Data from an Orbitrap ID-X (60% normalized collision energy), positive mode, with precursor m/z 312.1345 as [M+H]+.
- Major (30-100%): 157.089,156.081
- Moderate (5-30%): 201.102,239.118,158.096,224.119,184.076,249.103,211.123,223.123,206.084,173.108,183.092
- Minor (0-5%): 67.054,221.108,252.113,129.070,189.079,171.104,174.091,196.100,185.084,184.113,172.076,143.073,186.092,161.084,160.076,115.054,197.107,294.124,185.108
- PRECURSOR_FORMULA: C17H18N3O3+
- Key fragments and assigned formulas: 249.103 C16H13N2O+, 239.118 C15H15N2O+, 224.119 C14H14N3+, 201.102 C12H13N2O+, 184.076 C12H10NO+, 158.096 C11H12N+, 157.089 C11H11N+, 156.081 C11H10N+
- Which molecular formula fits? C17H17N3O3
- Compound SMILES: Cc1ccc2nc(C)cc(C(=O)NC3CCC(=O)NC3=O)c2c1
